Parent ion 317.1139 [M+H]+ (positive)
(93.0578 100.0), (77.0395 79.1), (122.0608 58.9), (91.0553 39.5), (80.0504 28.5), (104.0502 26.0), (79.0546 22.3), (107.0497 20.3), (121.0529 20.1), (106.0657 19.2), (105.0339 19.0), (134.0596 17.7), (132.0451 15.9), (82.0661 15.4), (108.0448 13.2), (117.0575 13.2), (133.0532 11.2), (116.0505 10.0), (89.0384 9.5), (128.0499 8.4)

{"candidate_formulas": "C16H16N2O5 (+2.2 ppm), C11H17ClF4N4 (-3.7 ppm), C10H17N6O4P (+5.5 ppm), C9H19ClF2N6S (+5.6 ppm), C19H18F2S (-9.8 ppm); 59 CHNOPSFCl formulas within 10 ppm", "formula": "C16H16N2O5", "precursor_ion": "C16H17N2O5+", "fragments": "122.0608 C7H8NO+, 93.0578 C6H7N+, 91.0553 C7H7+, 80.0504 C5H6N+, 77.0395 C6H5+", "rdbe": "10", "groups": "carboxylic acid; amide; benzene ring", "smiles": "Cc1cc(OCC(=O)O)ccc1NC(=O)c1cc(C2CC2)no1", "instrument": "Bruker timsTOF Pro 2", "collision_energy": "60 eV", "ccs": "181.8"}
